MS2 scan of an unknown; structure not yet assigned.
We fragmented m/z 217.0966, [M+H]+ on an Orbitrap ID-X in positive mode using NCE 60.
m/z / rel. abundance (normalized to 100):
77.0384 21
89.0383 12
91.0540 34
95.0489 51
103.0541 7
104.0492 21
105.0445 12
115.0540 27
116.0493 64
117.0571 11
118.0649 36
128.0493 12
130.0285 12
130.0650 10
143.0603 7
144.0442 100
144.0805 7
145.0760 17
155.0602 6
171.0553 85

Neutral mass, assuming [M+H]+: 217.0966 - 1.0073 = 216.0893 Da.
Accurate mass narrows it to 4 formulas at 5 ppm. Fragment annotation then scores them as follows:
C9H16ClF3 +0.3 ppm, 0%
C7H13ClN6 +1.4 ppm, 25%
C12H12N2O2 -2.6 ppm, 100%
C7H12F4N2O +3.5 ppm, 0%
Alternative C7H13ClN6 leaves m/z 145.0760 unexplained; C12H12N2O2 annotates it as C9H9N2+.
C12H12N2O2 is favoured by the fragmentation data (-2.6 ppm; RDBE 8).
Interpreting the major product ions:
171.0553 C10H7N2O+, loss of C2H6O
155.0602 C10H7N2+, loss of C2H6O2
145.0760 C9H9N2+, loss of C3H4O2
143.0603 C9H7N2+, loss of C3H6O2
128.0493 C9H6N+, loss of C3H7NO2
105.0445 C6H5N2+, loss of C6H8O2
77.0384 C6H5+, loss of C6H8N2O2; phenyl
Which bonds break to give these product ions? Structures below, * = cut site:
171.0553 *C(=O)c1cnn(*)c1-c1ccccc1
155.0602 *Cn1ncc(*)c1-c1ccccc1
145.0760 *c1cnn(*)c1-c1ccccc1
143.0603 *c1cnn(*)c1-c1ccccc1
Record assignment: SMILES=CCn1ncc(C(=O)O)c1-c1ccccc1; formula=C12H12N2O2
